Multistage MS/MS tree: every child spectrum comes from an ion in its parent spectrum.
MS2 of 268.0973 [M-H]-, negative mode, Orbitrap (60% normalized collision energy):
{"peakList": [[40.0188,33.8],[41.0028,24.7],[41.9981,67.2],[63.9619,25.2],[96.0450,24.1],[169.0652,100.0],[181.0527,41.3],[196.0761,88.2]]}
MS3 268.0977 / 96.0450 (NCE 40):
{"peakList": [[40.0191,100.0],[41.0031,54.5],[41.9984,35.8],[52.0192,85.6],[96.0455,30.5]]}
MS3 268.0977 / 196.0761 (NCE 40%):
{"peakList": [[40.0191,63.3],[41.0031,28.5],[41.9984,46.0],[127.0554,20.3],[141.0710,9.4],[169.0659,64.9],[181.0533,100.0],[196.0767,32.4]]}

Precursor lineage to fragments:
C16H14NO3-, minus C11H8O2 gives C5H6NO-
C16H14NO3-, minus C3H4O2 gives C13H10NO-
Q: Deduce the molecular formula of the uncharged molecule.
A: C16H15NO3
Q: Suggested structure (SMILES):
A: O=C(NC1(C(=O)O)CCC1)c1ccc2ccccc2c1
